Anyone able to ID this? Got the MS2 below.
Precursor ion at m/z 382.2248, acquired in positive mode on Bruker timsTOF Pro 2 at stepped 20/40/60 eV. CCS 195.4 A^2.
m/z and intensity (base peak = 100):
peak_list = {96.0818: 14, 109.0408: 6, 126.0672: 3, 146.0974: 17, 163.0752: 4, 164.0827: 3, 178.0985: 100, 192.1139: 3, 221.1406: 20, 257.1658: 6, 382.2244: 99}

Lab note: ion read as [M+H]+, so M = 382.2248 - 1.0073 = 381.2175 Da.
Of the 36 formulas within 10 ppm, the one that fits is C21H27N5O2 (+2.8 ppm, RDBE 11).
MS2 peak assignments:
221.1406 C11H17N4O+, loss of C10H11NO
178.0985 C9H12N3O+, loss of C12H16N2O
146.0974 C10H12N+, loss of C11H16N4O2
109.0408 C5H5N2O+, loss of C16H23N3O
96.0818 C6H10N+, loss of C15H18N4O2
Assign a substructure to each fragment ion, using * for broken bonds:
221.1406 *CN1CCC(Nc2nccc(OC)n2)CC1
109.0408 *c1nccc(OC)n1
96.0818 *CN1CCC(*)CC1
Taken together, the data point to COc1ccnc(NC2CCN(CC(=O)N3c4ccccc4CC3C)CC2)n1 (C21H27N5O2).
